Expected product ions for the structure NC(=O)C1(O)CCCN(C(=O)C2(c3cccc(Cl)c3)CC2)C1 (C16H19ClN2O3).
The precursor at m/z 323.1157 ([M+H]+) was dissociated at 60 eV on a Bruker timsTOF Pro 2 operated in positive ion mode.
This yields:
high (>30%): m/z 115.055 [C9H7+]	116.063 [C9H8+]
mid (5-30%): m/z 151.032 [C9H8Cl+]
low (<5%): m/z 89.039 [C7H5+]	125.016 [C7H6Cl+]	149.017 [C9H6Cl+]
